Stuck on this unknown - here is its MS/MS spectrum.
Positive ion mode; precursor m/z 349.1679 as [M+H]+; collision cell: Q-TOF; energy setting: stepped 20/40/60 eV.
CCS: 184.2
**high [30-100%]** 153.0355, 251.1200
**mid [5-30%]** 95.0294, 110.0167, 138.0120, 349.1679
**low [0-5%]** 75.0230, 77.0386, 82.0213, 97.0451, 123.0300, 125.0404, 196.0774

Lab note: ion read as [M+H]+, so M = 349.1679 - 1.0073 = 348.1606 Da.
Accurate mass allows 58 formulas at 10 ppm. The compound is C17H21FN4O3 (+2.5 ppm, 9 rings plus double bonds).
Interpreting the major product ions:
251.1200 C13H16FN2O2+, loss of C4H6N2O
153.0355 C8H6FO2+, loss of C9H16N4O
97.0451 C6H6F+, loss of C11H16N4O3
95.0294 C6H4F+, loss of C11H18N4O3
Fragmentation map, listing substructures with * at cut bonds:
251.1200 *CN1CCN(C(=O)c2cc(F)ccc2OC)CC1
153.0355 *C(=O)c1cc(F)ccc1OC
97.0451 *c1ccc(F)cc1*
95.0294 *c1ccc(F)cc1*
Record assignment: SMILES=CCc1nc(CN2CCN(C(=O)c3cc(F)ccc3OC)CC2)no1; formula=C17H21FN4O3
Alternative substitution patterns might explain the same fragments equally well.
